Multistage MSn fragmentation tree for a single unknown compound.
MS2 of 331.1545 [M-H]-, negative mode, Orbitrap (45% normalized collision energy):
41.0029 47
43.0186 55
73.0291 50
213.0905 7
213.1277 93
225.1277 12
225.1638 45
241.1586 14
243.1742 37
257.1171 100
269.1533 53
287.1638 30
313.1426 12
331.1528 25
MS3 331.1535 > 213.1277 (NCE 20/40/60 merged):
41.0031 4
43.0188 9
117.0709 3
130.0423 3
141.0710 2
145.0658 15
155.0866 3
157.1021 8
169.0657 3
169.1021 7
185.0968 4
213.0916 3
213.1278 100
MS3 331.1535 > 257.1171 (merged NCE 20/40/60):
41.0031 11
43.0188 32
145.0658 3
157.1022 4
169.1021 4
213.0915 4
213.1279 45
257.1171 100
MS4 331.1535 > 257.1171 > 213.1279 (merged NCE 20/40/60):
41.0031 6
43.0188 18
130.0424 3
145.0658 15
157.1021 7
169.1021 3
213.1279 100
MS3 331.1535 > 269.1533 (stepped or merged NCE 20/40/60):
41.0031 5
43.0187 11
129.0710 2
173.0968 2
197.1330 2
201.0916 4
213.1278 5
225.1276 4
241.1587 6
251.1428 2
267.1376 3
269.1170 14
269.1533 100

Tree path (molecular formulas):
C19H23O5- -(C4H6O4)-> C15H17O-
C19H23O5- -(C3H6O2)-> C16H17O3- -(CO2)-> C15H17O-
C19H23O5- -(CH2O3)-> C18H21O2-
- Molecular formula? C19H24O5
- Ontology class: Prenol lipids / Diterpenoids
- Can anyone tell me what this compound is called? Gibberellin A4
- SMILES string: C=C1CC23CC1CCC2C12CCC(O)C(C)(C(=O)O1)C2C3C(=O)O
